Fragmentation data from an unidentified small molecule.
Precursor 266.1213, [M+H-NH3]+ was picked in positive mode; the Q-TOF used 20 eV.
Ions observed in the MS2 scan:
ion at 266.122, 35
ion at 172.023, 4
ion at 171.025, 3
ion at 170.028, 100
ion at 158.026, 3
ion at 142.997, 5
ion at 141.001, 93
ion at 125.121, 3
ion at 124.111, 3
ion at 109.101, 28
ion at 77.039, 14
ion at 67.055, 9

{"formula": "C14H22N2O2S", "groups": "primary amine; sulfonamide; benzene ring", "smiles": "NC1(CNS(=O)(=O)c2ccccc2)CCCCCC1"}
